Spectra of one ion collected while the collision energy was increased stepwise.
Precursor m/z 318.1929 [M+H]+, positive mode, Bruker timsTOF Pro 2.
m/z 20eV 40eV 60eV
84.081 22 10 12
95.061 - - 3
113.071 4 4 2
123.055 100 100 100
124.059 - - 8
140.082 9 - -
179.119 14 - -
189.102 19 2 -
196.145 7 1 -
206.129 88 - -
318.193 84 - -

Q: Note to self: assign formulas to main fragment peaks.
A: 206.129 C11H16N3O+; 189.102 C11H13N2O+; 179.119 C10H15N2O+; 123.055 C6H7N2O+; 84.081 C5H10N+
Q: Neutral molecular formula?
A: C16H23N5O2
Q: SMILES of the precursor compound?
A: C1CCC(Oc2cnn(CC)c2)C1NC(=O)c1n[nH]c(C)c1C
